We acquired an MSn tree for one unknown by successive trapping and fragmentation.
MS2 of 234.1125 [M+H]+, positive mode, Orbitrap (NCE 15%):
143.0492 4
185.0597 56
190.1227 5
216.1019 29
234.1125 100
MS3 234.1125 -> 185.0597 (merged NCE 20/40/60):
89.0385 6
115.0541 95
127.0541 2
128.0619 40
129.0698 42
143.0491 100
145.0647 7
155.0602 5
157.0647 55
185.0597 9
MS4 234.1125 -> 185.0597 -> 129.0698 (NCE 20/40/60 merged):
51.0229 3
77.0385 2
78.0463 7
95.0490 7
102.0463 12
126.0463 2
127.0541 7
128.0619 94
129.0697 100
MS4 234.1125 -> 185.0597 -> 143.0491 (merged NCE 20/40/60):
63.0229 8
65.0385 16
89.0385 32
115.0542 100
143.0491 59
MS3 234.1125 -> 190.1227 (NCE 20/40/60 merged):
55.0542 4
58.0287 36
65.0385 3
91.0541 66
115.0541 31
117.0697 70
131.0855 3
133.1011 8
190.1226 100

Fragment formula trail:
C13H16NO3+ -(CH7NO)-> C12H9O2+ -(C2O2)-> C10H9+
C13H16NO3+ -(CH7NO)-> C12H9O2+ -(C2H2O)-> C10H7O+
C13H16NO3+ -(CO2)-> C12H16NO+
Proposed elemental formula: C13H15NO3. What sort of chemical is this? Organoheterocyclic compounds > Piperidines. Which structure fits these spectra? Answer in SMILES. CN1C(=O)CCC(C(=O)O)C1c1ccccc1.
